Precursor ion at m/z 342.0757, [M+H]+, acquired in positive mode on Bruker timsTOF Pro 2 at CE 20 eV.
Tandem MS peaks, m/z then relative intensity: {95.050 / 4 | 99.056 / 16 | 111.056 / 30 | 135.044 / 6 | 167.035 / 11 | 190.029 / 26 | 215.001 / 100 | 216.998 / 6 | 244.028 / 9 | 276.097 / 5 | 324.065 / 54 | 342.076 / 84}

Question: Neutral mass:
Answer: 341.0682
Question: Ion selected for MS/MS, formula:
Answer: C13H16N3O6S+
Question: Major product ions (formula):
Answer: 324.065 C13H14N3O5S+, 244.028 C9H10NO5S+, 215.001 C8H7O5S+, 111.056 C5H7N2O+, 99.056 C4H7N2O+
Question: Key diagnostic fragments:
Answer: 135.044 = methylenedioxybenzyl or methoxybenzoyl
Question: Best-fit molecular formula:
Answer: C13H15N3O6S
Question: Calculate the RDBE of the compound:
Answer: 8
Question: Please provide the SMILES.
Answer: COc1cc(C(=O)O)ccc1S(=O)(=O)NCCc1nc(C)no1
